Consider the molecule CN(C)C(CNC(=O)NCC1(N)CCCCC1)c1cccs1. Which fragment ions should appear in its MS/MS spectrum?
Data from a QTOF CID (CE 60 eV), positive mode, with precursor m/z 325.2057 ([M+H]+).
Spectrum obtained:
strong (>30%): 93.058 [C6H7N+] 95.087 [C7H11+] 97.012 [C5H5S+] 99.027 [C5H7S+] 126.038 [C6H8NS+] 134.007 [C7H4NS+]
medium (5-30%): 93.071 [C7H9+] 109.011 [C6H5S+] 112.113 [C7H14N+] 152.018 [C7H6NOS+]
weak (<5%): 80.051 [C5H6N+] 92.051
CCS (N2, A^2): 181.9
